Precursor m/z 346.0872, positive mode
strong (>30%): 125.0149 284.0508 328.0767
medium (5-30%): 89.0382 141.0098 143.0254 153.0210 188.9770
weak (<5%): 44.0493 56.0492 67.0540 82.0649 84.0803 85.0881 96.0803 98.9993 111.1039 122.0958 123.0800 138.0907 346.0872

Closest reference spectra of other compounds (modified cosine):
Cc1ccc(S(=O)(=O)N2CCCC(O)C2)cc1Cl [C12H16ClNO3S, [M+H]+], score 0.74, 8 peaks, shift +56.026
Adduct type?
[M+H]+
Neutral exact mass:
345.0802
Elemental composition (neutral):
C15H20ClNO4S
Any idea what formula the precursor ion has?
C15H21ClNO4S+
For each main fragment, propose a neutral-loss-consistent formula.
328.0767 C15H19ClNO3S+; 284.0508 C13H15ClNO2S+; 188.9770 C7H6ClO2S+; 125.0149 C7H6Cl+; 123.0800 C8H11O+; 89.0382 C7H5+; 85.0881 C5H11N+; 67.0540 C5H7+
Neutral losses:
H2O (water) to 328.0767
Top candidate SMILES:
Cc1ccc(Cl)cc1S(=O)(=O)N1CCCC(CCC(=O)O)C1
Instrument:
Orbitrap ID-X
Which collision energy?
stepped or merged NCE 20/30/60
